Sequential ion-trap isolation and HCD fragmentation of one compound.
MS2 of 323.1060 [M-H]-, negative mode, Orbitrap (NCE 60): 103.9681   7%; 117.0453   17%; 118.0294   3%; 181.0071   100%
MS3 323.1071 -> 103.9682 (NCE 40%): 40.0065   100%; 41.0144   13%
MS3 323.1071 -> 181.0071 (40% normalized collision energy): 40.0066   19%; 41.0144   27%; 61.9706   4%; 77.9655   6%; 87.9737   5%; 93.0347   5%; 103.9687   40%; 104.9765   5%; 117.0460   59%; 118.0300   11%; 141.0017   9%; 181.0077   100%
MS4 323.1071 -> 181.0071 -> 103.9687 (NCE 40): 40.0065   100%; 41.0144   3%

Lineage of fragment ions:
C15H19N2O4S- -(C8H14O2)-> C7H5N2O2S-
- What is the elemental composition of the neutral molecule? C15H20N2O4S
- Deduced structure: CC(C)(C)CC(CC(=O)O)NS(=O)(=O)c1ccccc1C#N
